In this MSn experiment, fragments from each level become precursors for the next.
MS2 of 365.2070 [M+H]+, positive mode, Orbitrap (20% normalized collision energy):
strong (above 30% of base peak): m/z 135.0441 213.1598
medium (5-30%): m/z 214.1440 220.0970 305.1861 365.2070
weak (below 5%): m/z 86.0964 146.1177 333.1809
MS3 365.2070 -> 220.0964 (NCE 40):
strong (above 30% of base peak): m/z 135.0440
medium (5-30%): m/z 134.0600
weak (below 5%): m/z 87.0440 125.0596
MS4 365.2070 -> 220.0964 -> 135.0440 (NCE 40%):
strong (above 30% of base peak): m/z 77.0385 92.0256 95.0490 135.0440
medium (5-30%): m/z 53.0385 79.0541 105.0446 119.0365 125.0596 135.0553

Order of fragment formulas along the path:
C19H29N2O5+ -(C7H15NO2)-> C12H14NO3+ -(C4H7NO)-> C8H7O2+
1. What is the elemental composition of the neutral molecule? C19H28N2O5
2. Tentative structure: COC(=O)C(CC(C)C)NC(=O)CCCNC(=O)c1ccc(OC)cc1
3. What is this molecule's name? methyl N-(4-(((4-methoxyphenyl)carbonyl)amino)butanoyl)leucinate
